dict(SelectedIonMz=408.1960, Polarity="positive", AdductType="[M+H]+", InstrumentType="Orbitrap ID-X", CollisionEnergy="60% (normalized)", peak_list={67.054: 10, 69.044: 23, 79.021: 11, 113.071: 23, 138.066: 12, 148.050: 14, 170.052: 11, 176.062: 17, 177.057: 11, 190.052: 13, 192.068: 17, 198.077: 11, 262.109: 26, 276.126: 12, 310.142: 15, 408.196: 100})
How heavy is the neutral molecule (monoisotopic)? 407.1881
Which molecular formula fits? C18H23F2N7O2
Fragment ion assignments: 148.050 C7H6N3O+, 67.054 C5H7+
Structure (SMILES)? CC1COCCN1c1nc(-c2cnc(N)cc2C(F)F)nc(N2CCOCC2)n1
